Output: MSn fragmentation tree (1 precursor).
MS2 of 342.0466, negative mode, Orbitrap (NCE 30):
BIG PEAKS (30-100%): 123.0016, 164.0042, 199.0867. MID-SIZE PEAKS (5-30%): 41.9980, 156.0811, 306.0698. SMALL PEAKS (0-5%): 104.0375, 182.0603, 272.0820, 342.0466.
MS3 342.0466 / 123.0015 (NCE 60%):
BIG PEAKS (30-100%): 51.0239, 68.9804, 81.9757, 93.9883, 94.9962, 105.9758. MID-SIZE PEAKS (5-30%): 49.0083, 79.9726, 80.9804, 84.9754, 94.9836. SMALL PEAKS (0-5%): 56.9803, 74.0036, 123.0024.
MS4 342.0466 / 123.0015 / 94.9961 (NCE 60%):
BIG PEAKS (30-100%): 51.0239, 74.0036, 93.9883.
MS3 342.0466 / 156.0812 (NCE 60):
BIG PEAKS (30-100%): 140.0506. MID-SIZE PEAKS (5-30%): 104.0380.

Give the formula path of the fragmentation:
C17H13ClN3OS-, minus C12H10ClNO gives C5H3N2S-, minus N2 gives C5H3S-
C17H13ClN3OS-, minus C6H3ClN2OS gives C11H10N-
adduct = [M-H]-
formula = C17H14ClN3OS
smiles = O=C(CNc1cccc2ccccc12)NN=Cc1ccc(Cl)s1
